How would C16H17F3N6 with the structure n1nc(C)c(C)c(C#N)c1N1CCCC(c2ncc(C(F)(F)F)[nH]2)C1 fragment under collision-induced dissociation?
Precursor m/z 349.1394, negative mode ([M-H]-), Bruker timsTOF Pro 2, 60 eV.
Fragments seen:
148.025(100.0) (C5H3F3N2-)
147.067(55.7) (C7H7N4-)
161.032(49.1) (C6H4F3N2-)
87.999(30.0)
187.049(26.7) (C8H6F3N2-)
332.112(22.7) (C16H13F3N5-)
216.075(15.9) (C9H9F3N3-)
188.045(11.0) (C7H5F3N3-)
161.084(9.5) (C8H9N4-)
120.056(8.8) (C6H6N3-)
135.017(8.5) (C4H2F3N2-)
174.042(8.5) (C7H5F3N2-)
189.067(6.1)
117.045(5.8) (C7H5N2-)
149.053(5.2) (C8H6FN2-)
234.077(5.0) (C13H8N5-)
